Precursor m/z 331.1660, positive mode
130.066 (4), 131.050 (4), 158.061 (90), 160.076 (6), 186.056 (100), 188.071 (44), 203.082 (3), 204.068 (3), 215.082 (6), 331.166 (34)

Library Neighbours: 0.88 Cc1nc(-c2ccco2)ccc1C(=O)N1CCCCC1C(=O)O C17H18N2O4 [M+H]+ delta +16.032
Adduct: [M+H]+
Neutral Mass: 330.1580
Formula: C18H22N2O4
Fragments: 215.082 C12H11N2O2+; 188.071 C11H10NO2+; 186.056 C11H8NO2+; 160.076 C10H10NO+; 158.061 C10H8NO+
Smiles: Cc1nc2ccc(O)cc2cc1C(=O)NCC1(CCO)CCOC1
Instrument: Bruker timsTOF Pro 2
Collision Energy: 40 eV
Ccs: 183.8
